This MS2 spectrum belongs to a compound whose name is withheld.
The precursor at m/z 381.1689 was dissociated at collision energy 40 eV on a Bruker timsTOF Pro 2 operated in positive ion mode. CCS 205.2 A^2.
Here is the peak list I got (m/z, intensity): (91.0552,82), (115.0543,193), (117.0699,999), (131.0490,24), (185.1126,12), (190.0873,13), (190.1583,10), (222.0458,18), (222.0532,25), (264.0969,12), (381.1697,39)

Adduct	[M+Na]+
Precursor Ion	C22H22N4NaO+
Fragments	117.0699 C9H9+; 115.0543 C9H7+; 91.0552 C7H7+
Formula	C22H22N4O
Groups	benzene ring; pyrimidine
Smiles	C=Cc1ccc(Cn2c(=O)n3nc(CCCC)nc3c3ccccc32)cc1
